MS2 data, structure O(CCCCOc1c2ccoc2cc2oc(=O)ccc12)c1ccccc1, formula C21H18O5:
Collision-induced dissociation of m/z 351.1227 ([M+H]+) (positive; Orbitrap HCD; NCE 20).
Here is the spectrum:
55.054/4% [C4H7+]; 107.049/32% [C7H7O+]; 149.096/100% [C10H13O+]; 203.034/3% [C11H7O4+]; 257.081/2% [C15H13O4+]; 351.124/3% [C21H19O5+]
